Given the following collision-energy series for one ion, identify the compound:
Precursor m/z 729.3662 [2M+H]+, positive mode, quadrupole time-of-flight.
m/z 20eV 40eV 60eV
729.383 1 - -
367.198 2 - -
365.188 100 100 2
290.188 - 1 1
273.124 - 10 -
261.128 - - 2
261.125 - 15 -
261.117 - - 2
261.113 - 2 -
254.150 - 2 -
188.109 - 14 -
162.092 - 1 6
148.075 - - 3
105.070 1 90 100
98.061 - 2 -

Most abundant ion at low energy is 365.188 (C22H25N2O3+); at high energy it is 105.070 (C8H9+).
Question: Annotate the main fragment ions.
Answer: 365.188 C22H25N2O3+; 261.125 C14H17N2O3+; 188.109 C12H14NO+; 105.070 C8H9+
Question: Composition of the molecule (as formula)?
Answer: C22H24N2O3
Question: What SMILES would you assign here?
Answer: Cc1ccc(CN2C(=O)CCC2C(=O)N2CCc3cc(O)ccc3C2)cc1
Question: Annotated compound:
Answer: 5-(6-hydroxy-1,2,3,4-tetrahydroisoquinoline-2-carbonyl)-1-[(4-methylphenyl)methyl]pyrrolidin-2-one
